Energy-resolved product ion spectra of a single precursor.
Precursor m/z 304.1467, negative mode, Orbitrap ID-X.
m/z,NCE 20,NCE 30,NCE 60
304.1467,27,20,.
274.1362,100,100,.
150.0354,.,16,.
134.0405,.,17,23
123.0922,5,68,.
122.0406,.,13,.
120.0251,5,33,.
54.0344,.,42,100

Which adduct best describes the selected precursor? [M-H]-
MS2 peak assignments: 274.1362 C15H17FN3O-; 134.0405 C8H5FN-; 123.0922 C7H11N2-; 122.0406 C7H5FN-; 120.0251 C7H3FN-
Suggest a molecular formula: C16H20FN3O2
Please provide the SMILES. CC(C)c1cc(C(=O)NC(CO)c2ccc(F)cc2)n(C)n1
